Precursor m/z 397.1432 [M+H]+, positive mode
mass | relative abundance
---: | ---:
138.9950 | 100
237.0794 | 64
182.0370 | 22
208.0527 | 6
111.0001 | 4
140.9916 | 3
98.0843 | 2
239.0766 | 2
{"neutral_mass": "396.1353", "formula": "C21H21ClN4O2", "rdbe": "13", "name": "2-{[4-(4-chlorobenzoyl)piperazin-1-yl]methyl}-3-methyl-3,4-dihydroquinazolin-4-one", "smiles": "Cn1c(CN2CCN(C(=O)c3ccc(Cl)cc3)CC2)nc2ccccc2c1=O", "instrument": "Bruker timsTOF Pro 2", "collision_energy": "40 eV", "ccs": "193.6"}
